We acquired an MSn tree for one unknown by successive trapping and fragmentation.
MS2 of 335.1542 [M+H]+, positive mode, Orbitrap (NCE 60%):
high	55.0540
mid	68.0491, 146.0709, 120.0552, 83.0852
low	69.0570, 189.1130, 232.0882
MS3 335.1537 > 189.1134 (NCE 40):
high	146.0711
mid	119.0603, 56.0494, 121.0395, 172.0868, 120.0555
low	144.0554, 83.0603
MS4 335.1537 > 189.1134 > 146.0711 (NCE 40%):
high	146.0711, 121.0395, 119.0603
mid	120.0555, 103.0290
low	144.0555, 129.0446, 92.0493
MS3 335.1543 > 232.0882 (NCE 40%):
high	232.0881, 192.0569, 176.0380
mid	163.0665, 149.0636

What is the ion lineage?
C16H23N4O2S+ -(C6H10O2S)-> C10H13N4+ -(C2H5N)-> C8H8N3+
1. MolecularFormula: C16H22N4O2S
2. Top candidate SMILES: C1CCCC1CS(=O)(=O)N1CCN(c2cc(C#N)ccn2)CC1
